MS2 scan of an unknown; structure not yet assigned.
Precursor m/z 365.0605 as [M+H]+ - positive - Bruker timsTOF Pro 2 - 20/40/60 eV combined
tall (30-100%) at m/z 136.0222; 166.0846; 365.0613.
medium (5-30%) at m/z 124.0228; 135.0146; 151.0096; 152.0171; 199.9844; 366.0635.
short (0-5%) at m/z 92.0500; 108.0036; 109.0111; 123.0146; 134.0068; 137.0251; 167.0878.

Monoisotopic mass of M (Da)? 364.0527
Which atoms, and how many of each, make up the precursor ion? C14H16F3N2O2S2+
Give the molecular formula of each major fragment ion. 199.9844 C7H6NO2S2+, 166.0846 C7H11F3N+
Which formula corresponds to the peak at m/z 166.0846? C7H11F3N+
What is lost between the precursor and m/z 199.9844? C7H10F3N
Give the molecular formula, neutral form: C14H15F3N2O2S2
What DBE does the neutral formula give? 7
Which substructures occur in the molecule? sulfonamide; pyridine; piperidine; thiophene; trifluoromethyl
Canonical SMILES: CC1C(C(F)(F)F)CCCN1S(=O)(=O)c1cnc2ccsc2c1
